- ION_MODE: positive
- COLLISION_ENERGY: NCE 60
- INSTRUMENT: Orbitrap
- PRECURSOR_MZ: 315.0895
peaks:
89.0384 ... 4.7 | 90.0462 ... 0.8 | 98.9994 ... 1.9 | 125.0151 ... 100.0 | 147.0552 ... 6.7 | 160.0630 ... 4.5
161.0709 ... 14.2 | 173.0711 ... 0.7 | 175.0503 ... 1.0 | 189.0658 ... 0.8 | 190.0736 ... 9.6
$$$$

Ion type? [M+H]+
Which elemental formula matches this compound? C17H15ClN2O2
Formula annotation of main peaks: 190.0736 C10H10N2O2+, 161.0709 C9H9N2O+, 160.0630 C9H8N2O+, 147.0552 C8H7N2O+, 125.0151 C7H6Cl+, 89.0384 C7H5+
Proposed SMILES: c1(OCc2cccc(Cl)c2)ccc2cc(OC)cc(N)c2n1
